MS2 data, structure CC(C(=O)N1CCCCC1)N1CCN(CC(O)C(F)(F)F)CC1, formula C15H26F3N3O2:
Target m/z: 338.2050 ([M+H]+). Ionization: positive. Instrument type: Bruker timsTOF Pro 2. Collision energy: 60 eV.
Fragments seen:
	225.121:14.7
	210.098:3.0
	196.083:9.7
	182.079:8.1
	168.064:100.0
	156.064:11.3
	140.032:20.0
	138.053:4.6
	125.108:3.1
	113.022:42.1
	112.100:20.5
	111.092:12.9
	97.077:37.3
	93.015:4.2
	84.082:47.5
	70.066:3.3
Ion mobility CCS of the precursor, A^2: 179.4
